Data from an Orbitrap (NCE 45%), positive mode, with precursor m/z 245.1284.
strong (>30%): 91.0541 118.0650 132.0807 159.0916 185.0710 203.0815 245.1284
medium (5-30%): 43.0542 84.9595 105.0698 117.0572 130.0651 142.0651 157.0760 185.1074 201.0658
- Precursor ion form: [M+H]+
- Suggest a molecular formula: C14H16N2O2
- Fragment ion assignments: 203.0815 C11H11N2O2+; 185.0710 C11H9N2O+; 159.0916 C10H11N2+; 157.0760 C10H9N2+; 91.0541 C7H7+
- Compute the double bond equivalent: 8
- Which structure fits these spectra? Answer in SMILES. Cc1ccccc1-n1ncc(C(=O)O)c1C(C)C
